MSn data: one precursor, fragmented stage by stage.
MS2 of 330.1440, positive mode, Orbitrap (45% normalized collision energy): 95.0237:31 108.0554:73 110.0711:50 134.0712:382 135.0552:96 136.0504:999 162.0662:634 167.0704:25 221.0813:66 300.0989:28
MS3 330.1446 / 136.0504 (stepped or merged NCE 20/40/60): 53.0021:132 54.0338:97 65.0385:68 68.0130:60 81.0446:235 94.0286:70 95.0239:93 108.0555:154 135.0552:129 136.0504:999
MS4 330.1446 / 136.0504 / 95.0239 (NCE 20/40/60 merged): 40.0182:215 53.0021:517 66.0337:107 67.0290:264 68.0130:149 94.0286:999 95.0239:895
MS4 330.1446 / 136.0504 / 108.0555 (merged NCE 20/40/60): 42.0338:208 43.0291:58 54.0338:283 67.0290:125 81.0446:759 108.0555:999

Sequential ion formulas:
C17H20N3O4+, minus C11H14O3 gives C6H6N3O+, minus C2H3N gives C4H3N2O+
C17H20N3O4+, minus C11H14O3 gives C6H6N3O+, minus CO gives C5H6N3+
{"adduct": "[M+H]+", "formula": "C17H19N3O4", "smiles": "C1c2nc(N)ncc2C(=O)CC1c1cc(OC)c(OC)c(OC)c1"}
